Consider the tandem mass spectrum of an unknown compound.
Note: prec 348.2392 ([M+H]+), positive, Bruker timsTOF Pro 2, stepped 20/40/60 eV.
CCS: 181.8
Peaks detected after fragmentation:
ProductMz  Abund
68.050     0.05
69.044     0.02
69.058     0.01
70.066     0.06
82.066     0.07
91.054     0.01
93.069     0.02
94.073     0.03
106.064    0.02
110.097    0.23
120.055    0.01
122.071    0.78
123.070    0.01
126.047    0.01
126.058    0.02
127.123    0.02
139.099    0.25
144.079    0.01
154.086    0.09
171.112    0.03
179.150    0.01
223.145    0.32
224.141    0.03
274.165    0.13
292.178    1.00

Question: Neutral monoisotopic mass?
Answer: 347.2321
Question: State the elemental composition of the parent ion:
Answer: C18H30N5O2+
Question: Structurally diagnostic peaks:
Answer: 70.066 = pyrrolinium (proline/pyrrolidine immonium)
Question: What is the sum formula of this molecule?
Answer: C18H29N5O2
Question: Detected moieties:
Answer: secondary amine, carbamate, piperidine, pyrrolidine
Question: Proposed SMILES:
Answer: CC(C)(C)OC(=O)N1C2CCC1CC(NC1CCCn3ncnc31)C2
